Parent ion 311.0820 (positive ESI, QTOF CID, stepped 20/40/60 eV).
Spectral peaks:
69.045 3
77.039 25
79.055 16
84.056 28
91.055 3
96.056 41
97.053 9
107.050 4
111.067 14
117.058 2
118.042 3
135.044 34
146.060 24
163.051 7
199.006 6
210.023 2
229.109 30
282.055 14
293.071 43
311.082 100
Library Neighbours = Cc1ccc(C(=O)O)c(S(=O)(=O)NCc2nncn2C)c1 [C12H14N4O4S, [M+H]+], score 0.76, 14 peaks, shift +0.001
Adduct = [M+H]+
Candidate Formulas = C13H10N8S (-0.6 ppm), C7H17F2N2O7P (+1.9 ppm), C10H16F5O3P (-3.2 ppm), C12H14N4O4S (+3.7 ppm); 65 CHNOPSFCl formulas within 10 ppm
Formula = C12H14N4O4S
Diagnostic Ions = 77.039 = phenyl
Smiles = S(=O)(=O)(NCc1nncn1C)c1ccc(C(=O)O)c(C)c1
